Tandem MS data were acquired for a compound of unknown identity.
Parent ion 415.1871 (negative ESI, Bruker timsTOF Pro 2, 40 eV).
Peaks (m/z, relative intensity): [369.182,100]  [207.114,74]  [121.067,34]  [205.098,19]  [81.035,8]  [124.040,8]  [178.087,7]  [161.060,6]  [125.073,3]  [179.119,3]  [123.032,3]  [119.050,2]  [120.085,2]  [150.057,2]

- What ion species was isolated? [M+HCOO]-
- Write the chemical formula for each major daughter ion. 369.182 C21H25N2O4-, 207.114 C11H15N2O2-, 205.098 C11H13N2O2-, 121.067 C8H9O-, 81.035 C5H5O-
- Calculated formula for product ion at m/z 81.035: C5H5O-
- MolecularFormula: C21H26N2O4
- Total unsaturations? 10
- Putative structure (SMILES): C(=O)(COc1ccccc1CC)N1CCC(NC(=O)c2ccoc2C)CC1
